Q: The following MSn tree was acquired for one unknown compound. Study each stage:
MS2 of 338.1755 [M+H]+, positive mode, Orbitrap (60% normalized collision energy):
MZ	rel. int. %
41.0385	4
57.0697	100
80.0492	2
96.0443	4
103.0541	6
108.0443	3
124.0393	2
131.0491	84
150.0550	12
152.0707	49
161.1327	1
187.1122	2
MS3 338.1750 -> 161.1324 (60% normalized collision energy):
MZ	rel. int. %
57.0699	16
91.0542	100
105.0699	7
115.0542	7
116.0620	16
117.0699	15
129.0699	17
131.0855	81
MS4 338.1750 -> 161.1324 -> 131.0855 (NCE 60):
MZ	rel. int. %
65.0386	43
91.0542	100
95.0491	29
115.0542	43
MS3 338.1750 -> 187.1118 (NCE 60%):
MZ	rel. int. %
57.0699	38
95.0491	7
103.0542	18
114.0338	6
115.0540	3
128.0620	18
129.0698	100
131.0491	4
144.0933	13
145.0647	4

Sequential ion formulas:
C21H24NO3+ -(C9H7NO3)-> C12H17+ -(C2H6)-> C10H11+
C21H24NO3+ -(C8H9NO2)-> C13H15O+
Question: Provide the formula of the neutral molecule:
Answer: C21H23NO3
Question: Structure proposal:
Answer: CC(C)(C)c1ccc(C=CC(=O)Nc2ccc3c(c2)OCCO3)cc1
